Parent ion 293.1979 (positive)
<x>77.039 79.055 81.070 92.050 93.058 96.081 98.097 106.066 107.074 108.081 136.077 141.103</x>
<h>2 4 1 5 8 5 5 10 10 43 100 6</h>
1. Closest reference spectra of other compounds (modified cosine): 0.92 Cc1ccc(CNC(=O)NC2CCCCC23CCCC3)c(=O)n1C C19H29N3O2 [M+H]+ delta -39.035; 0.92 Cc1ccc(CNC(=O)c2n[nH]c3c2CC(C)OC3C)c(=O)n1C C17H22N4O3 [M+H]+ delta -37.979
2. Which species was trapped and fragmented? [M+H]+
3. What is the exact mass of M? 292.1899
4. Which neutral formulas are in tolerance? C15H24N4O2 (+2.4 ppm), C10H25ClN8 (+5.3 ppm), C14H28O6 (+7.0 ppm); 10 CHNOPSFCl formulas within 10 ppm
5. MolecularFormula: C15H24N4O2
6. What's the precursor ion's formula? C15H25N4O2+
7. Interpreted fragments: 136.077 C8H10NO+, 108.081 C7H10N+, 107.074 C7H9N+
8. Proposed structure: Cc1ccc(CNC(=O)NCC2CCCNC2)c(=O)n1C
9. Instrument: Bruker timsTOF Pro 2
10. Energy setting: 60 eV
11. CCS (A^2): 169.4
